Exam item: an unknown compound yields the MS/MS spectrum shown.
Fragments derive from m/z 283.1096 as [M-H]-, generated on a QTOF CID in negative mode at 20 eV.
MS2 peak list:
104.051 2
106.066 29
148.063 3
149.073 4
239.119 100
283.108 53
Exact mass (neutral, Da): 284.1161
Any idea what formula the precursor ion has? C16H15N2O3-
Fragment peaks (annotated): 239.119 C15H15N2O-; 149.073 C8H9N2O-; 106.066 C7H8N-
The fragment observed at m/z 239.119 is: C15H15N2O-
Which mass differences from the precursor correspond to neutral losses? CO2 (carbon dioxide) to 239.119
What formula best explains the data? C16H16N2O3
DBE: 10
Notes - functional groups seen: carboxylic acid; amide; benzene ring; pyridine
SMILES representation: c1ccc(C(=O)O)cc1CNC(=O)c1ccc(C)nc1C
